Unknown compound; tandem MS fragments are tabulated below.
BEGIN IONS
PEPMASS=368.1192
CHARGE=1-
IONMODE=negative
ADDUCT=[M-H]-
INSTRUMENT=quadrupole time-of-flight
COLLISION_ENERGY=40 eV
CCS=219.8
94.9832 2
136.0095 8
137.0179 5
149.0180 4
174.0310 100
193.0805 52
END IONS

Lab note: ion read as [M-H]-, so M = 368.1192 + 1.0073 = 369.1265 Da.
Taking C18H19N5O2S from the 95 candidates at 10 ppm (+1.4 ppm error, RDBE 12).
Given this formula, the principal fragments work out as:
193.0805 C10H13N2S-, loss of C8H5N3O2
174.0310 C8H4N3O2-, loss of C10H14N2S
149.0180 C7H5N2S-, loss of C11H13N3O2
137.0179 C6H5N2S-, loss of C12H13N3O2
136.0095 C6H4N2S-, loss of C12H14N3O2
Fragment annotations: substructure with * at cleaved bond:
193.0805 *c1cc2c(C)nn(CC(C)C)c2s1
174.0310 *C(=O)Nc1ccc2[nH]c(=O)[nH]c2c1
149.0180 *Cn1nc(C)c2cc(*)sc21
137.0179 *c1cc2c(C)nn(*)c2s1
Spectrum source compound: Cc1nn(CC(C)C)c2sc(C(=O)Nc3ccc4[nH]c(=O)[nH]c4c3)cc12, C18H19N5O2S.
